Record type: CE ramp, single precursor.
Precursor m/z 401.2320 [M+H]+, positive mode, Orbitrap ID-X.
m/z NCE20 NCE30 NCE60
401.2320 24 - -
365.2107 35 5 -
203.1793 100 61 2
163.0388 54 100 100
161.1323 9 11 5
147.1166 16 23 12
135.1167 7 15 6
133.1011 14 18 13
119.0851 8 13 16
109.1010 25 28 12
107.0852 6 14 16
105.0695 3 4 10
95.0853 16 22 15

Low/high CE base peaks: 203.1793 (C15H23+) / 163.0388 (C9H7O3+).
Question: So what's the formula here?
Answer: C24H32O5
Question: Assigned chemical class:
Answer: Coumarins and derivatives
Question: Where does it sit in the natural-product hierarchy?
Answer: Shikimates and Phenylpropanoids / Coumarins
Question: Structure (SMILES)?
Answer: CC1(O)CCC2C(C)(C)C(O)CCC2(C)C1COc1ccc2ccc(=O)oc2c1
Question: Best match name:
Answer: 7-[(2,6-dihydroxy-2,5,5,8a-tetramethyl-3,4,4a,6,7,8-hexahydro-1H-naphthalen-1-yl)methoxy]chromen-2-one
Question: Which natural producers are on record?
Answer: Ferula assa-foetida, Ferula sinaica, Ferula sinkiangensis, Ferula persica, among others
